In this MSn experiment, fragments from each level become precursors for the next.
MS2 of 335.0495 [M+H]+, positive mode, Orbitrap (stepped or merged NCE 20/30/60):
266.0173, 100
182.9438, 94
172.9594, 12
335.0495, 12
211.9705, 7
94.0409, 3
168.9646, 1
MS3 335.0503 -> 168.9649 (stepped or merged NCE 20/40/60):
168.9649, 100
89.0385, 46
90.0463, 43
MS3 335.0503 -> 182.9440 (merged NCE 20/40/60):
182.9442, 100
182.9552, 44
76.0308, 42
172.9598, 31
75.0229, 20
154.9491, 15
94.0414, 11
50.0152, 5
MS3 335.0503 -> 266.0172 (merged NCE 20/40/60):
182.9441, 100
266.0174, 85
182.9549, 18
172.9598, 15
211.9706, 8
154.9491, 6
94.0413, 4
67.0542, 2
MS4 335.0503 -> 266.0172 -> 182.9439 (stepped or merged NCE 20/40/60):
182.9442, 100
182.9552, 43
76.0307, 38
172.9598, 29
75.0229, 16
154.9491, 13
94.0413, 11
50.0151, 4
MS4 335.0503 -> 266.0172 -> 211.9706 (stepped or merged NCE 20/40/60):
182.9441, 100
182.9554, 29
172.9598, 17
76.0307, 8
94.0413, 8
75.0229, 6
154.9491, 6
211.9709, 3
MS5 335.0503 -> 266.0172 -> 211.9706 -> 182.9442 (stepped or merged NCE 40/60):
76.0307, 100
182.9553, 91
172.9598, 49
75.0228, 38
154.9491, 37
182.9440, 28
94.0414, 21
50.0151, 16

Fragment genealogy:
C14H16BrN4O+ -(C7H12N4)-> C7H4BrO+
C14H16BrN4O+ -(C2H3N3)-> C12H13BrNO+ -(C5H9N)-> C7H4BrO+
C14H16BrN4O+ -(C2H3N3)-> C12H13BrNO+ -(C4H6)-> C8H7BrNO+ -(CH3N)-> C7H4BrO+
Q: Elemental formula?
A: C14H15BrN4O
Q: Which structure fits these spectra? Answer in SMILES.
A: O=C(c1cccc(Br)c1)N1CCC(n2ccnn2)CC1
